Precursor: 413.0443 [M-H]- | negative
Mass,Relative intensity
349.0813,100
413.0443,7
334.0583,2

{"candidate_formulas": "C19H14N2O7S (-1.4 ppm), C11H16ClFN6O6S (-2.1 ppm), C15H17Cl2N6O2P (-2.9 ppm); 148 CHNOPSFCl formulas within 5 ppm", "formula": "C19H14N2O7S", "smiles": "O=C1C(=Cc2ccc([N+](=O)[O-])cc2)CS(=O)(=O)CC1=Cc1ccc([N+](=O)[O-])cc1", "instrument": "Orbitrap ID-X", "collision_energy": "20% (normalized)"}
